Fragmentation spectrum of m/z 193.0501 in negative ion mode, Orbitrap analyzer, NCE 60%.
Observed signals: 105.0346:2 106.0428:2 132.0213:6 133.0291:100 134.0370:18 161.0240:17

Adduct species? [M-H]-
What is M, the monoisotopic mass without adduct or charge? 194.0579
Which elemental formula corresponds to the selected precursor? C10H9O4-
Which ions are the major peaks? 161.0240 C9H5O3-; 134.0370 C8H6O2-; 133.0291 C8H5O2-
Determine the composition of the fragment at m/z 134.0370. C8H6O2-
Detected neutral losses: CH4O (methanol) to 161.0240
Based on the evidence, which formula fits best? C10H10O4
RDBE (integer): 6
Class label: Phenylpropanoids and polyketides > Cinnamic acids and derivatives
What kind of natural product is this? Shikimates and Phenylpropanoids; Phenylpropanoids (C6-C3); Cinnamic acids and derivatives
Predicted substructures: ester, phenol, methoxy, benzene ring
Suggested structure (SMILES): COC(=O)C=Cc1ccc(O)c(O)c1
Identify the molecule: Methyl caffeate
